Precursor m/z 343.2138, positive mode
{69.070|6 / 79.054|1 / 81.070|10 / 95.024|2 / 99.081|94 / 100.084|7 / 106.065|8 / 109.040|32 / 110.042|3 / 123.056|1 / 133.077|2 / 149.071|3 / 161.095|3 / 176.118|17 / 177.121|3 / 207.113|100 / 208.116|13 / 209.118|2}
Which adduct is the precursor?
[M+H]+
exact_mass_neutral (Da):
342.2056
Formula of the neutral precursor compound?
C19H26N4O2
Molecular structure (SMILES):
Cc1c(C(=O)N(C)C(C)c2ccccn2)cnn1CC1CCOCC1
Instrument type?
Bruker timsTOF Pro 2
Collision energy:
40 eV
CCS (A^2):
190.7
